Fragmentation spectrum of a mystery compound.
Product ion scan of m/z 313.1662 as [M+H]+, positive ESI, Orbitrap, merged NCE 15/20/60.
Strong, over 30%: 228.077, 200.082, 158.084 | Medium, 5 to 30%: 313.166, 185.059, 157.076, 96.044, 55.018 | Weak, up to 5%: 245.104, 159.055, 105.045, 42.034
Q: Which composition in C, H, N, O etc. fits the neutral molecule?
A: C17H20N4O2
Q: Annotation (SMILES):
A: Cc1nc(-c2cccnc2)[nH]c(=O)c1CC(=O)NC(C)C1CC1
